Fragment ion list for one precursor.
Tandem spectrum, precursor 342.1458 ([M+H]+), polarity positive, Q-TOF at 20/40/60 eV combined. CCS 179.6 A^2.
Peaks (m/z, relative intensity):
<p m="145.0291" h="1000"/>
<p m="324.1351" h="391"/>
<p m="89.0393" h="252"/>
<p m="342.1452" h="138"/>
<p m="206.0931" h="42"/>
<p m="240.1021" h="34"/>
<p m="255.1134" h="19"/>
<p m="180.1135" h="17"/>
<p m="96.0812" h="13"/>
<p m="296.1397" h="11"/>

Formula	C18H19N3O4
Smiles	Cc1noc(CC2(O)CCCN(C(=O)c3cc4ccccc4o3)C2)n1
